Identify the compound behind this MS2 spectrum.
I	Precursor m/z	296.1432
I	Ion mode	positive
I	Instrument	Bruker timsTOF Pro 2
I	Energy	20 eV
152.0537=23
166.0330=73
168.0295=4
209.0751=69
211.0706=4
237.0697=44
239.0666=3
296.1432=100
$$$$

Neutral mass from [M+H]+: 296.1432 - 1.0073 = 295.1359 Da.
Taking C14H21N3O2S from the 24 candidates at 10 ppm (+1.6 ppm error, RDBE 6).
Sub-formulas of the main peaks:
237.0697 C11H13N2O2S+, loss of C3H9N
209.0751 C10H13N2OS+, loss of C4H9NO
166.0330 C8H8NOS+, loss of C6H14N2O
Substructure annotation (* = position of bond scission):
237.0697 *C(=O)CN(C)C(=O)c1ccnc(SCC)c1
209.0751 *CN(C)C(=O)c1ccnc(SCC)c1
166.0330 *C(=O)c1ccnc(SCC)c1
The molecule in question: 2-{1-[2-(ethylsulfanyl)pyridin-4-yl]-N-methylformamido}-N-propylacetamide (C14H21N3O2S), SMILES c1cnc(SCC)cc1C(=O)N(C)CC(=O)NCCC.
